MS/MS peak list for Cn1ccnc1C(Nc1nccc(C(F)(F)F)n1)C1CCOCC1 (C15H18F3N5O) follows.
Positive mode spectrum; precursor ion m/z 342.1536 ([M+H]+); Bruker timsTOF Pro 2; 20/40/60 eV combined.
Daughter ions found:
{(81.045 2) C4H5N2+ | (83.061 5) C4H7N2+ | (95.061 18) C5H7N2+ | (96.068 16) | (120.068 4) | (121.076 3) C7H9N2+ | (133.076 13) C8H9N2+ | (134.084 11) | (146.084 4) | (147.092 16) C9H11N2+ | (149.108 84) | (151.123 5) C9H15N2+ | (159.092 4) C10H11N2+ | (161.108 18) | (179.119 100) C10H15N2O+ | (342.154 44) C15H19F3N5O+}
